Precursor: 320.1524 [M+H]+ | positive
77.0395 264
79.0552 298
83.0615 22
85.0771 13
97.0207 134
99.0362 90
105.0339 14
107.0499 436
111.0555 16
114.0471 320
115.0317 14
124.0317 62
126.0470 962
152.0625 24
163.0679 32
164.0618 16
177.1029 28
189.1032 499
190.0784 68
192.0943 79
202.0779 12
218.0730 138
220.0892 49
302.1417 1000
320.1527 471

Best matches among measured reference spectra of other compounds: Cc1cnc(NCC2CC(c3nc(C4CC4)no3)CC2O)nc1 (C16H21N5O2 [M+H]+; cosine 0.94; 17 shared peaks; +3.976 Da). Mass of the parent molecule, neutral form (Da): 319.1445. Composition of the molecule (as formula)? C15H18FN5O2. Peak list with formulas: 302.1417 C15H17FN5O+, 192.0943 C10H11FN3+, 190.0784 C10H9FN3+, 126.0470 C5H5FN3+, 124.0317 C5H3FN3+, 114.0471 C4H5FN3+, 99.0362 C4H4FN2+, 97.0207 C4H2FN2+. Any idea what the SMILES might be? OC1CC(c2nc(C3CC3)no2)CC1CNc1ncc(F)cn1. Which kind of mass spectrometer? Bruker timsTOF Pro 2. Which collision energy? stepped 20/40/60 eV. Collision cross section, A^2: 180.6.
